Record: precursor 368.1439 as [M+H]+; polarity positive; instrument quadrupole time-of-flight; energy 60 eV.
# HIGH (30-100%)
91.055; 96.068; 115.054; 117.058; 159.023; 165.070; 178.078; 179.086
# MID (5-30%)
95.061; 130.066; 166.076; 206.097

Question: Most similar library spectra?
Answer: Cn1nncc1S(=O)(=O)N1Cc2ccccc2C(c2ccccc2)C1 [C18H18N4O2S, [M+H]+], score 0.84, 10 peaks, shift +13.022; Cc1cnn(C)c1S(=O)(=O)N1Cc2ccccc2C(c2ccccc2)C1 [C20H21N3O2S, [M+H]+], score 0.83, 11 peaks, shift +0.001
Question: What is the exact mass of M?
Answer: 367.1354
Question: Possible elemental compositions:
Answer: C12H23ClFN7OS (+2.4 ppm), C20H21N3O2S (+3.2 ppm), C10H25ClF2N5O3P (+4.0 ppm); 87 CHNOPSFCl formulas within 10 ppm
Question: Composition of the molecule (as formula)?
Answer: C20H21N3O2S
Question: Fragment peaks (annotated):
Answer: 179.086 C14H11+, 178.078 C14H10+, 165.070 C13H9+, 117.058 C8H7N+, 115.054 C9H7+, 96.068 C5H8N2+, 95.061 C5H7N2+, 91.055 C7H7+
Question: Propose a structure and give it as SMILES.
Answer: Cc1nn(C)cc1S(=O)(=O)N1Cc2ccccc2C(c2ccccc2)C1
